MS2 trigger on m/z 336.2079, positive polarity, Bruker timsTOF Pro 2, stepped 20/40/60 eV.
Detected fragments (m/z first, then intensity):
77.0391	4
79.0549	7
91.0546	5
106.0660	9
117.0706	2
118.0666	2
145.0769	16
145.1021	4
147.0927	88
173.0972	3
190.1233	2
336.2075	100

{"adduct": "[M+H]+", "fragments": "147.0927 C9H11N2+; 145.0769 C9H9N2+; 106.0660 C7H8N+; 91.0546 C7H7+; 79.0549 C6H7+", "formula": "C21H25N3O", "rdbe": "11", "groups": "amide; benzene ring; pyrimidine", "smiles": "Cc1ncc2c(n1)CCCC2NC(=O)C1(CCc2ccccc2)CC1"}
